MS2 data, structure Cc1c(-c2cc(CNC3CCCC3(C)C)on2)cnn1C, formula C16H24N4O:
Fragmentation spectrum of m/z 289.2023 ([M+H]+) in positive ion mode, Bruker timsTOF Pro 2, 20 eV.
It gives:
[97.102 0.071] "C7H13+"
[126.128 0.128] "C8H16N+"
[136.087 0.039] "C7H10N3+"
[176.082 0.075] "C9H10N3O+"
[193.109 1.000] "C9H13N4O+"
[289.203 0.098] "C16H25N4O+"
CCS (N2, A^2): 181.4
